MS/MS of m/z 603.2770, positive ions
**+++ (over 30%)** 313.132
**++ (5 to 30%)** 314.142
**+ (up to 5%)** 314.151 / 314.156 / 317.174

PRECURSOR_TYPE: [2M+Na]+
Which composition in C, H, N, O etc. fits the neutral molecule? C16H19FN2O2
Precursor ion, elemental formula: C32H38F2N4NaO4+
Degrees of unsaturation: 8
Which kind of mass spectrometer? Bruker timsTOF Pro 2
Energy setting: 20 eV
